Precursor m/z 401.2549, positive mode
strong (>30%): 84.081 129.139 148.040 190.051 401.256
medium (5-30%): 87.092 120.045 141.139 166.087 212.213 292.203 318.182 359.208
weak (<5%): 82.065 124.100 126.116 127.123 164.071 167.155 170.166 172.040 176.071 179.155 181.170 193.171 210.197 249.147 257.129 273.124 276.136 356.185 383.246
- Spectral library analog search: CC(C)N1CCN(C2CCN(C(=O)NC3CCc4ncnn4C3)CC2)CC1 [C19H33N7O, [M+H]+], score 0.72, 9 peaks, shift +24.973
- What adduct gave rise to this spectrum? [M+H]+
- Candidate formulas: C22H32N4O3 (+0.5 ppm), C19H36ClF3N2O (+2.0 ppm), C21H36O7 (+3.8 ppm); 53 CHNOPSFCl formulas within 10 ppm
- Based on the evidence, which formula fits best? C22H32N4O3
- Which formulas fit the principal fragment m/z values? 318.182 C17H24N3O3+, 292.203 C16H26N3O2+, 212.213 C12H26N3+, 190.051 C10H8NO3+, 148.040 C8H6NO2+, 129.139 C7H17N2+, 120.045 C7H6NO+, 84.081 C5H10N+
- 2D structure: CC(C)N1CCN(C2CCN(C(=O)CC3Oc4ccccc4NC3=O)CC2)CC1
- Which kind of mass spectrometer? Bruker timsTOF Pro 2
- Which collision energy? 40 eV
- CCS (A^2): 192.9
